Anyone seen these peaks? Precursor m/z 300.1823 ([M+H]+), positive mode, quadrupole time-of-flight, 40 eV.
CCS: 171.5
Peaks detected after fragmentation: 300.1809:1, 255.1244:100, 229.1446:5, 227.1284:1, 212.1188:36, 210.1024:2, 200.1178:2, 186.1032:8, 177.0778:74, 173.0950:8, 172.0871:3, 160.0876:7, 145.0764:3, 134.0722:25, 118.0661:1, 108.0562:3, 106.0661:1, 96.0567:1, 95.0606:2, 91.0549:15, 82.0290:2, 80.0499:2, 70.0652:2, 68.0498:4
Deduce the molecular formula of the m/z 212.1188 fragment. C13H14N3+
Which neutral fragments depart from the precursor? C2H7N (dimethylamine or ethylamine) to 255.1244
Give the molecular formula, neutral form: C16H21N5O
Compound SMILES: CCNC(=O)NC1CCc2nnc(Cc3ccccc3)n2C1
